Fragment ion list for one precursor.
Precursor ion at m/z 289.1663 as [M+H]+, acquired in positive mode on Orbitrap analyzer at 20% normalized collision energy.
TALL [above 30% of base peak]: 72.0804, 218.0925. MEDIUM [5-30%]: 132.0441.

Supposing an [M+H]+ ion, M works out to 289.1663 - 1.0073 = 288.1590 Da.
We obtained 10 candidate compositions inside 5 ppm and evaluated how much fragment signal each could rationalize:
C8H20N10S -1.0 ppm, 87%
C15H20N4O2 +1.4 ppm, 100%
C10H21ClN8 +4.3 ppm, 87%
m/z 132.0441 cannot arise from C8H20N10S, but from C15H20N4O2 it is readily C8H6NO+.
Top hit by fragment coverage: C15H20N4O2 [+1.4 ppm, RDBE 8]
Given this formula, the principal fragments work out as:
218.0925 C11H12N3O2+, loss of pyrrolidine (C4H9N)
132.0441 C8H6NO+, loss of C7H15N3O
72.0804 C4H10N+, loss of C11H11N3O2
The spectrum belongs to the C15H20N4O2 compound O=C1NCCN1Cc1ccccc1NC(=O)N1CCCC1.
